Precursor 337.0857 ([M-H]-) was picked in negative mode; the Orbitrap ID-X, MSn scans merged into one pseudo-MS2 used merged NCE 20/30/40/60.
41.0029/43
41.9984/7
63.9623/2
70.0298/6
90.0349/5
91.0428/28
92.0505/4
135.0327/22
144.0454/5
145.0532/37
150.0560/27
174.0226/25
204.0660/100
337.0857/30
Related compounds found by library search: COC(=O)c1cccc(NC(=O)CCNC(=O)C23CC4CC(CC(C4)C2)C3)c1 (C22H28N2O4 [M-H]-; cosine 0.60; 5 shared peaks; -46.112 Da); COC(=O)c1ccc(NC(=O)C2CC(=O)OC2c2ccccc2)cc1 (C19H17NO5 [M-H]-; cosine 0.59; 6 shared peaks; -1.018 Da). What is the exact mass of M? 338.0936. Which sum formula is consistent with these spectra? C15H18N2O5S. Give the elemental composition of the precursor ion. C15H17N2O5S-. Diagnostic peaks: 41.9984 = cyanate. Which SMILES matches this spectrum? COC(=O)c1ccc(NC(=O)C2CN(S(=O)(=O)C3CC3)C2)cc1.
